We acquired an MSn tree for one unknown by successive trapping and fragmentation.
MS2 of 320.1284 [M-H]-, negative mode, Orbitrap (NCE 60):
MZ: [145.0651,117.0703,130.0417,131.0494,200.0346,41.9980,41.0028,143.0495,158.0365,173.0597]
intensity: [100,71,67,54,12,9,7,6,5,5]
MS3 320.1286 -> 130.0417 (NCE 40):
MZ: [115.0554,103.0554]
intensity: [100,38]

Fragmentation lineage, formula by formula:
C20H18NO3- -(C11H12NO2)-> C9H6O-
Question: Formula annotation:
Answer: C20H19NO3
Question: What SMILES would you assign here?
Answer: CC(=O)C1=C(O)C(=O)N(C(C)c2ccccc2)C1c1ccccc1
